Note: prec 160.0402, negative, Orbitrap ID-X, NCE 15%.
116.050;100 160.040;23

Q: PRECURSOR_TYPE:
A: [M-H]-
Q: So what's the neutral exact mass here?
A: 161.0477
Q: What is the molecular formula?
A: C9H7NO2
Q: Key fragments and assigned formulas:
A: 116.050 C8H6N-
Q: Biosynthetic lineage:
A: Alkaloids > Tryptophan alkaloids > Simple indole alkaloids
Q: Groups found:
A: carboxylic acid, benzene ring, indole
Q: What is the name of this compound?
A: Indole-2-carboxylic acid
Q: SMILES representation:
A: O=C(O)c1cc2ccccc2[nH]1
Q: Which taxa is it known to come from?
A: Strychnos cathayensis, Solanum lycopersicum
